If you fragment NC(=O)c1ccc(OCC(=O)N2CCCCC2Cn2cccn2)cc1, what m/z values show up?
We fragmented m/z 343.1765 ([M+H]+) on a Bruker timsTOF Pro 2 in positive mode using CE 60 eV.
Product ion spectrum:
80.051:3 82.066:100 96.082:30 97.089:46 98.097:6 103.018:2 107.050:4 111.068:2 111.104:2 124.076:3 138.092:15 139.099:8 214.123:3
CCS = 173.2
